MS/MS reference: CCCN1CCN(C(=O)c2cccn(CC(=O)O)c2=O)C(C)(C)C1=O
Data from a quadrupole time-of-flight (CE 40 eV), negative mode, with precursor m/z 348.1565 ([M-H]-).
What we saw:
m/z         Rel. Int. %
=======================
134.024     100
108.044     39
78.034      33
169.135     20
153.104     17
82.028      16
80.051      13
81.034      12
261.163     8
134.093     3
176.070     3
90.034      3
304.164     3
106.029     2
CCS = 204.7
